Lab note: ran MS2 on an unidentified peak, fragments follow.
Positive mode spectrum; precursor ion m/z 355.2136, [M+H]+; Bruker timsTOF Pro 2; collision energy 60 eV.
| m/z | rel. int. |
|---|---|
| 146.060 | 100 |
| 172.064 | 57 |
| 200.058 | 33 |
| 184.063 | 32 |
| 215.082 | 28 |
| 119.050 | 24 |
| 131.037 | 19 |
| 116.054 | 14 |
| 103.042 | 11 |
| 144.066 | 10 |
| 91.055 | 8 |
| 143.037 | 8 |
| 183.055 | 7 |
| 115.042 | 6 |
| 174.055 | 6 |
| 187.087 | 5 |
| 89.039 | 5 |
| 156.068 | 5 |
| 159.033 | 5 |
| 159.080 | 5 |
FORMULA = C20H26N4O2
GROUPS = amide, methoxy, tertiary amine, benzene ring, pyrrolidine, pyrazole
SMILES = COc1ccc(-n2nc(C(=O)N3CCC(N4CCCC4)C3)cc2C)cc1
